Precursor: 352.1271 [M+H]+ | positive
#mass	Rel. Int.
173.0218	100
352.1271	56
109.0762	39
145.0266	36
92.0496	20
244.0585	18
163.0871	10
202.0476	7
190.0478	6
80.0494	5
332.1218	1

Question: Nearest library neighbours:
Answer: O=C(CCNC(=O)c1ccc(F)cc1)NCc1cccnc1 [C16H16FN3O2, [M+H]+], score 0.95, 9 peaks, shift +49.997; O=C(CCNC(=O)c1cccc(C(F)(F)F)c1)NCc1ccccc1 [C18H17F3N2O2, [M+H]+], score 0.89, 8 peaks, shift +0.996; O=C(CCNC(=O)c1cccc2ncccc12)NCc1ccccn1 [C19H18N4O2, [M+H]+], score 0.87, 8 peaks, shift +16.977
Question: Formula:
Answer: C17H16F3N3O2
Question: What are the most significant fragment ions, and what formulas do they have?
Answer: 244.0585 C11H9F3NO2+, 202.0476 C9H7F3NO+, 190.0478 C8H7F3NO+, 173.0218 C8H4F3O+, 163.0871 C9H11N2O+, 145.0266 C7H4F3+, 109.0762 C6H9N2+, 92.0496 C6H6N+
Question: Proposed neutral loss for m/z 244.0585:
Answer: C6H8N2
Question: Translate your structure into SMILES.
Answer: O=C(CCNC(=O)c1ccc(C(F)(F)F)cc1)NCc1cccnc1
Question: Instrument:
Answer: Bruker timsTOF Pro 2
Question: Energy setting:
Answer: 20/40/60 eV combined
Question: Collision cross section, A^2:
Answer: 174.9
